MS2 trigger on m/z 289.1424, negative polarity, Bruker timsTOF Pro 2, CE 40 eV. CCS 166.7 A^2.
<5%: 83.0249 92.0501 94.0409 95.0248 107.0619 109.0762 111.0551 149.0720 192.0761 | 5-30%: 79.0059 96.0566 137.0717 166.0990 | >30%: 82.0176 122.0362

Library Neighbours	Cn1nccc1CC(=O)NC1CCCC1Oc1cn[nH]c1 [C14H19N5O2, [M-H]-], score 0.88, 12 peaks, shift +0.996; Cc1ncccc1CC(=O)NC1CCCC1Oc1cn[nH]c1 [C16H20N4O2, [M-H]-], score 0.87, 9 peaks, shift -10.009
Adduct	[M-H]-
Neutral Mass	290.1491
Candidate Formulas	C13H18N6O2 (+1.9 ppm), C11H23N4O3P (-3.8 ppm), C12H23ClN4O2 (-4.4 ppm), C12H22N2O6 (+6.5 ppm), C21H19F (+9.0 ppm); 22 CHNOPSFCl formulas within 10 ppm
Formula	C13H18N6O2
Fragments	166.0990 C8H12N3O-; 137.0717 C7H9N2O-; 122.0362 C5H4N3O-; 109.0762 C6H9N2-; 96.0566 C4H6N3-; 92.0501 C6H6N-; 83.0249 C3H3N2O-; 79.0059 C4HNO-
Groups	amide; pyrazole
Smiles	C1CCC(NC(=O)Cc2cnnn2C)C1Oc1cn[nH]c1
